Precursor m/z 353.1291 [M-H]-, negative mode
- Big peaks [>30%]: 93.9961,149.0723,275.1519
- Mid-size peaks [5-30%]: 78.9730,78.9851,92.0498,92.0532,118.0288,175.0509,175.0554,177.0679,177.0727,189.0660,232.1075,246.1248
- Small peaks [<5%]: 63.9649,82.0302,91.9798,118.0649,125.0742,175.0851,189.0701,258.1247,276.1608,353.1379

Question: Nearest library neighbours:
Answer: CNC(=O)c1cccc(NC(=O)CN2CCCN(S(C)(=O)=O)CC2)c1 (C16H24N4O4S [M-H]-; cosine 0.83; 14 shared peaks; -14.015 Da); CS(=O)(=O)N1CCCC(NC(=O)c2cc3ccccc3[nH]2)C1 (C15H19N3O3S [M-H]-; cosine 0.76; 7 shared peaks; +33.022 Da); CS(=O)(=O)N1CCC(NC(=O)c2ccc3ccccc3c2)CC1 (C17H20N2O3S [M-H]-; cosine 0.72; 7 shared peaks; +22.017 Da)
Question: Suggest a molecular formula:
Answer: C15H22N4O4S
Question: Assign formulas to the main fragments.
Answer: 275.1519 C14H19N4O2-, 246.1248 C13H16N3O2-, 177.0679 C9H9N2O2-, 149.0723 C8H9N2O-, 118.0288 C7H4NO-, 93.9961 CH4NO2S-, 92.0498 C6H6N-, 78.9730 HNO2S-
Question: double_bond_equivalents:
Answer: 7
Question: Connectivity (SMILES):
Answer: CNC(=O)c1cccc(NC(=O)CN2CCN(S(C)(=O)=O)CC2)c1
Question: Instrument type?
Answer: Bruker timsTOF Pro 2
Question: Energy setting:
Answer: 40 eV
Question: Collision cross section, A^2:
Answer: 184.2
